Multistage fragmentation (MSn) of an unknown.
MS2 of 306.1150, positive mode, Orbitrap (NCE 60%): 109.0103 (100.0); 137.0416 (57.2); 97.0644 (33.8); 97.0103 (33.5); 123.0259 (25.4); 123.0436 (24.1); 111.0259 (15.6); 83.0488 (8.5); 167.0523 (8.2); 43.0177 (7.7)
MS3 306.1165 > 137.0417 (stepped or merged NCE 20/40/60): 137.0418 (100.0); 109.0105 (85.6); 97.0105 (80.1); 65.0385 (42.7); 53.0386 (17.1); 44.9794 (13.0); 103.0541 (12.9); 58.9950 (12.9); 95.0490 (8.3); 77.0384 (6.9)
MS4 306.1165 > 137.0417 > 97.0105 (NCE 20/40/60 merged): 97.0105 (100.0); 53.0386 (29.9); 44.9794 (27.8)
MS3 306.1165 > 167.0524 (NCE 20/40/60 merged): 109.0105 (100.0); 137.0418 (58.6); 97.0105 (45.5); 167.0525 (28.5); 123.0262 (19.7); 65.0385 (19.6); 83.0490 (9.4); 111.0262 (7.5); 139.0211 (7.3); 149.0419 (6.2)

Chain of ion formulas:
C16H20NO3S+ -(C8H11NO3)-> C8H9S+ -(C3H4)-> C5H5S+
C16H20NO3S+ -(C7H9NO2)-> C9H11OS+
- Adduct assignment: [M+H]+
- So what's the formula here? C16H19NO3S
- Which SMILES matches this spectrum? Cc1cc(C(=O)NC2(c3cccs3)CCOCC2)c(C)o1
